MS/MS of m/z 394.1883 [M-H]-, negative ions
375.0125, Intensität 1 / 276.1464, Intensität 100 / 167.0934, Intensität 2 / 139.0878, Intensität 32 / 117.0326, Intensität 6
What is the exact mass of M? 395.1957
What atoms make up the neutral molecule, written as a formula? C21H25N5O3
Annotate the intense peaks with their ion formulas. 276.1464 C13H18N5O2-; 139.0878 C7H11N2O-
Which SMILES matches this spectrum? Cn1cc(N2CCC(NC(=O)C3CCCN3C(=O)Cc3ccccc3)C2=O)cn1
Instrument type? Bruker timsTOF Pro 2
Which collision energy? 40 eV
Collision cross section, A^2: 200.9
